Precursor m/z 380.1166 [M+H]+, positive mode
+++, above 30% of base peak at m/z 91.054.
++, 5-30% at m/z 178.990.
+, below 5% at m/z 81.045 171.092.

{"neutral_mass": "379.1088", "formula": "C21H18ClN3O2", "fragments": "178.990 C9H4ClO2+, 171.092 C11H11N2+, 91.054 C7H7+, 81.045 C4H5N2+", "smiles": "CN(Cc1cnn(Cc2ccccc2)c1)C(=O)c1cc2cc(Cl)ccc2o1", "instrument": "Bruker timsTOF Pro 2", "collision_energy": "40 eV", "ccs": "200.7"}
